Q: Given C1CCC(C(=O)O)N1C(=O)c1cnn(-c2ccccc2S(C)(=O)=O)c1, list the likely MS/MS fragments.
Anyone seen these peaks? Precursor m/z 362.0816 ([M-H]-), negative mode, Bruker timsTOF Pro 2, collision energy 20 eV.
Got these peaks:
> 30 %	221.039 [C10H9N2O2S-] / 318.091 [C15H16N3O3S-] / 362.081 [C16H16N3O5S-]
5–30 %	180.012 / 267.081 / 291.081 [C14H15N2O3S-]
≤ 5 %	114.055 [C5H8NO2-] / 137.072 / 147.056 [C8H7N2O-] / 156.011 / 170.028 / 207.023 [C9H7N2O2S-] / 280.109
